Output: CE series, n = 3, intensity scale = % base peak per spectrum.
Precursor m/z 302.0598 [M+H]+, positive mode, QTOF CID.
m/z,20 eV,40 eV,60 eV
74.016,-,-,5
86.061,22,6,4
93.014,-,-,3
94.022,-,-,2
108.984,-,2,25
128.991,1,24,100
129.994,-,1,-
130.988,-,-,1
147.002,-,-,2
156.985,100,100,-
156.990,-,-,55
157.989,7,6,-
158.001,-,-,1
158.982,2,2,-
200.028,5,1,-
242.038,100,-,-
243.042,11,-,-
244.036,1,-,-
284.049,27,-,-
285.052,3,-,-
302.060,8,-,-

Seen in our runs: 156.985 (C7H3ClFO+) tops the low-energy scan, 128.991 (C6H3ClF+) tops the high-energy scan.
Assign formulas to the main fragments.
284.049 C13H12ClFNO3+, 242.038 C11H10ClFNO2+, 156.985 C7H3ClFO+, 128.991 C6H3ClF+, 108.984 C6H2Cl+, 86.061 C4H8NO+
State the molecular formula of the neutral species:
C13H13ClFNO4
Proposed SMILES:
O=C(O)CC1COCCN1C(=O)c1ccc(F)c(Cl)c1
